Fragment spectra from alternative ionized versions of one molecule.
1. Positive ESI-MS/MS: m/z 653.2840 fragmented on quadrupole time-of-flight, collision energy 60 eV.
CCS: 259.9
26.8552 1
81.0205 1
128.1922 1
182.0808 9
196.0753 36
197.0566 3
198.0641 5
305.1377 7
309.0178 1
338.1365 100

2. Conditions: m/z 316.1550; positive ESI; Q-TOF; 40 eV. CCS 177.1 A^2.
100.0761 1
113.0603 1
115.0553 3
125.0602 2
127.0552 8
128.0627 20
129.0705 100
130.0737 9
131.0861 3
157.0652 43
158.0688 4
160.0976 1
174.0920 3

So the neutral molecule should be 315.1474 from 653.2840 as [2M+Na]+, 315.1477 from 316.1550 as [M+H]+.
Formula: C18H21NO4
Fragments: from the [2M+Na]+ precursor, 338.1365 C18H21NNaO4+, 197.0566 C11H10NaO2+, 196.0753 C13H10NO+, 182.0808 C9H12NO3+
Smiles: OC(=O)CC1(NC(=O)C2C3Cc4ccccc4C32)CCOCC1
